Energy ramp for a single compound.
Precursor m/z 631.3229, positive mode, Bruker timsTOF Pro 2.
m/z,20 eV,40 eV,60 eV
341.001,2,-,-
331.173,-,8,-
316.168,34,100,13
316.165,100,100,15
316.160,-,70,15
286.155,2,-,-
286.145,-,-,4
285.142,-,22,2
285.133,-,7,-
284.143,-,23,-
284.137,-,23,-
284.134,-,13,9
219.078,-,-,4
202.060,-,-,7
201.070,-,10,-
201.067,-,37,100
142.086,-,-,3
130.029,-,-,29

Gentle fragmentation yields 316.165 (C17H22N3O3+) as the main ion, while stronger fragmentation makes 201.067 (C11H9N2O2+) the main ion.
Q: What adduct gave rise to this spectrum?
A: [2M+H]+
Q: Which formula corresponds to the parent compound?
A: C17H21N3O3
Q: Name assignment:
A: 2-ethyl-4-(4-methoxypiperidine-1-carbonyl)-1,2-dihydrophthalazin-1-one
Q: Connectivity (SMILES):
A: CCn1nc(C(=O)N2CCC(OC)CC2)c2ccccc2c1=O
